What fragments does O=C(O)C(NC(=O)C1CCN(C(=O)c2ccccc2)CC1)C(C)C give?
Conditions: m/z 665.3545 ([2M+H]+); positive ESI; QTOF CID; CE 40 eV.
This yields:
333.1824:100[C18H25N2O4+] 165.1035:30[C9H13N2O+] 287.1757:14[C17H23N2O2+] 216.1022:7[C13H14NO2+]
